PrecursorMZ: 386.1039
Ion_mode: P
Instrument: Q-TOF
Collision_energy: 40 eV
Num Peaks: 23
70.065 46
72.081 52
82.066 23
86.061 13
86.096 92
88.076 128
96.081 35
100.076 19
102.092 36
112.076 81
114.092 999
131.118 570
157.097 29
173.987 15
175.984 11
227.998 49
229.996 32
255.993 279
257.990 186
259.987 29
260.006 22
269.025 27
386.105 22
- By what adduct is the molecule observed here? [M+H]+
- Give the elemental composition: C17H21Cl2N3O3
- Proposed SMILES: CN1CCOC(CNC(=O)C2CCN(c3ccc(Cl)c(Cl)c3)C2=O)C1
- Can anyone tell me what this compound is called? 1-(3,4-dichlorophenyl)-N-[(4-methylmorpholin-2-yl)methyl]-2-oxopyrrolidine-3-carboxamide
